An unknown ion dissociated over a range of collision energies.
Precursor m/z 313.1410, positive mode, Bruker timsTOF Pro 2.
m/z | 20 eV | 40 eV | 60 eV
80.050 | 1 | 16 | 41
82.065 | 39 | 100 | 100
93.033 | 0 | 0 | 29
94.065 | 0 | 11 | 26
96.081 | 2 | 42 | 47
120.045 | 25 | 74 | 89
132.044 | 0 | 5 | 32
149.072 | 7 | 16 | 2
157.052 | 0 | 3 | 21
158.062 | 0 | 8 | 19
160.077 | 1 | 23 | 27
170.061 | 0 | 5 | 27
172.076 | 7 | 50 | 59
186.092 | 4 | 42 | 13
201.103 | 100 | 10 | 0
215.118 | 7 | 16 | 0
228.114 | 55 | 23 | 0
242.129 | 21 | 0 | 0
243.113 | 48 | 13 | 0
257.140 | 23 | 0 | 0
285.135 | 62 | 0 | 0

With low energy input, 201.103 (C12H13N2O+) is the prominent product ion; with high energy input, 82.065 (C5H8N+) is.
Identify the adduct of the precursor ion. [M+H]+. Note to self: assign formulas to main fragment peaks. 243.113 C14H15N2O2+; 215.118 C13H15N2O+; 201.103 C12H13N2O+; 186.092 C12H12NO+; 172.076 C11H10NO+; 170.061 C11H8NO+; 160.077 C10H10NO+; 158.062 C10H8NO+. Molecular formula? C15H16N6O2. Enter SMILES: O=C(Cn1cnnn1)N1CCC(c2nc3ccccc3o2)CC1.
